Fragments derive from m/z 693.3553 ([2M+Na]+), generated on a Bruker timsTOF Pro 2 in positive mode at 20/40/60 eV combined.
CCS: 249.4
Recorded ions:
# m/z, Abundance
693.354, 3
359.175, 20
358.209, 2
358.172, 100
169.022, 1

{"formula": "C15H24F3N3O2", "rdbe": "4", "smiles": "NC(=O)CC1CCCCN1C(=O)CN1CCC(C(F)(F)F)CC1"}
